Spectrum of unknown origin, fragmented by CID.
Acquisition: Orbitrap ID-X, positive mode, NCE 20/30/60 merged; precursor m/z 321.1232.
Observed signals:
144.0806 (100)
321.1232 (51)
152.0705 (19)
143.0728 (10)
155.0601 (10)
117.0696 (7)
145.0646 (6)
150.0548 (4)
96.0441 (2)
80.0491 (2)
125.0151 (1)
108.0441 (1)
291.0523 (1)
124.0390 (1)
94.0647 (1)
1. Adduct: [M+H]+
2. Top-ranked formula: C19H16N2O3
3. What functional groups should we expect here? urea; benzene ring
4. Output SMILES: O=C(Nc1ccc2c(c1)OCCO2)Nc1cccc2ccccc12
